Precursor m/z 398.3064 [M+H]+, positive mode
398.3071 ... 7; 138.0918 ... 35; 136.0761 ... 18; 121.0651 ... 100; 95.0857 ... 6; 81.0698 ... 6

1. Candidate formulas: C21H42F3NS (+0.3 ppm), C17H41FN5O2P (+2.3 ppm), C26H39NO2 (+2.6 ppm); 10 CHNOPSFCl formulas within 5 ppm
2. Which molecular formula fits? C26H39NO2
3. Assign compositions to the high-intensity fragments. 138.0918 C8H12NO+; 136.0761 C8H10NO+; 121.0651 C8H9O+
4. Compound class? Benzenoids / Phenol ethers
5. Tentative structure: CCC=CCC=CCC=CCCCCCCCC(=O)NCc1cccc(OC)c1
6. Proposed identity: FZ9FWW7N2Q
7. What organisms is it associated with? Lepidium meyenii, Heliopsis helianthoides
8. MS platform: Orbitrap ID-X
9. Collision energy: NCE 20%
